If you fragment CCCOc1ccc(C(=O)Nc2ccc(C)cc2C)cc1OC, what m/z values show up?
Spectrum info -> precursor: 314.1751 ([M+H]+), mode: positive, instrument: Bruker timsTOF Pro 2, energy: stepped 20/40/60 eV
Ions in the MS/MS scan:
151.0397: 999, 314.1755: 791, 123.0448: 286, 125.0604: 259, 193.0864: 258, 108.0214: 153, 110.0369: 144, 120.0814: 124, 77.0389: 89, 93.0342: 70, 148.0765: 54, 105.0703: 40, 65.0390: 26, 136.0165: 23, 272.1284: 20
CCS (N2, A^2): 183.3
